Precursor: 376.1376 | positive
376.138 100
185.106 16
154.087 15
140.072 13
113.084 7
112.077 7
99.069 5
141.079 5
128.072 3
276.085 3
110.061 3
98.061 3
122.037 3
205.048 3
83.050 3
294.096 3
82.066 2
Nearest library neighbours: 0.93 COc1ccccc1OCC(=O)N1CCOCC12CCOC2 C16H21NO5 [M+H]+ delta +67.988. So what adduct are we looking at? [M+H]+. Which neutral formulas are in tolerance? C13H26ClNO9 (+1.9 ppm), C17H20F3NO5 (+2.6 ppm), C11H27FN5O2PS2 (-6.6 ppm); 95 CHNOPSFCl formulas within 10 ppm. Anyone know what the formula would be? C17H20F3NO5. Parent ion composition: C17H21F3NO5+. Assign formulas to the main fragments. 185.106 C9H15NO3+, 113.084 C6H11NO+, 112.077 C6H10NO+. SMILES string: O=C(COc1ccccc1OCC(F)(F)F)N1CCOCC12CCOC2. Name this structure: 1-{2,9-dioxa-6-azaspiro[4.5]decan-6-yl}-2-[2-(2,2,2-trifluoroethoxy)phenoxy]ethan-1-one. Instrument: Bruker timsTOF Pro 2. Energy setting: 20/40/60 eV combined. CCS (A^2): 176.2.
